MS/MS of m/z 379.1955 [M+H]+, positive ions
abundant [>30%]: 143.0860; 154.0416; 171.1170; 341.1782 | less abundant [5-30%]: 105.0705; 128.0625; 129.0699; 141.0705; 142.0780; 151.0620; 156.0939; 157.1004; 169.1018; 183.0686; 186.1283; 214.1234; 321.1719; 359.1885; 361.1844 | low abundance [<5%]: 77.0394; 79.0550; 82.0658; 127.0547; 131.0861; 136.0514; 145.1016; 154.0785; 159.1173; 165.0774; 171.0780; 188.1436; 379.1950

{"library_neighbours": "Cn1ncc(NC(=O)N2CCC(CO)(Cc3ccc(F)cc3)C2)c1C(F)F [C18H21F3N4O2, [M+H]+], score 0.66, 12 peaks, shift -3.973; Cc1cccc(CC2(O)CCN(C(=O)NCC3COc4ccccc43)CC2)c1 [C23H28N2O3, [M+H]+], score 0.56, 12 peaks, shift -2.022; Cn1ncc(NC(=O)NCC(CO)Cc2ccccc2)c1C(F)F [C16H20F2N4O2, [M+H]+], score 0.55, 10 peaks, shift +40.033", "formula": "C19H24F2N4O2", "fragments": "361.1844 C19H23F2N4O+; 359.1885 C19H24FN4O2+; 171.1170 C13H15+; 157.1004 C12H13+; 154.0416 C6H5FN3O+; 151.0620 C6H7N4O+; 143.0860 C11H11+; 129.0699 C10H9+", "rdbe": "9", "groups": "alcohol; urea; benzene ring; piperidine; pyrazole", "name": "N-[5-(difluoromethyl)-1-methyl-1H-pyrazol-4-yl]-4-hydroxy-4-[(3-methylphenyl)methyl]piperidine-1-carboxamide", "smiles": "Cc1cccc(CC2(O)CCN(C(=O)Nc3cnn(C)c3C(F)F)CC2)c1", "instrument": "Bruker timsTOF Pro 2", "collision_energy": "stepped 20/40/60 eV"}
